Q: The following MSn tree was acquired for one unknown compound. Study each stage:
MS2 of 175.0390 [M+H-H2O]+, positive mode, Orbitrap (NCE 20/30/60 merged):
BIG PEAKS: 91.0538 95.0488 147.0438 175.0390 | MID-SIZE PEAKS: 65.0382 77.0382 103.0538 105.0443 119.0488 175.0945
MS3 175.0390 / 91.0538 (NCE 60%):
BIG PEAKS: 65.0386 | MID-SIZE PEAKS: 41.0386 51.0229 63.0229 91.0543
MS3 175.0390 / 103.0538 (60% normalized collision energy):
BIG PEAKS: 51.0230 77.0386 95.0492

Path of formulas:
C10H7O3+, minus C3O3 gives C7H7+
C10H7O3+, minus C2O3 gives C8H7+
{"formula": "C10H8O4", "name": "3-(hydroxymethyl)-1-benzofuran-2-carboxylic acid", "smiles": "O=C(O)c1oc2ccccc2c1CO"}
